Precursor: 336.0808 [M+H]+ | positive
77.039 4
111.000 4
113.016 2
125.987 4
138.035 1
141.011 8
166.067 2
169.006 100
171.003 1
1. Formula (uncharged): C17H15ClFNO3
2. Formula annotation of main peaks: 169.006 C8H6ClO2+, 141.011 C7H6ClO+, 125.987 C6H3ClO+
3. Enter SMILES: COc1ccc(C(=O)N2CC(C)Oc3cc(F)ccc32)cc1Cl
4. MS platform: Bruker timsTOF Pro 2
5. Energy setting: 40 eV
6. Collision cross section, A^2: 175.3
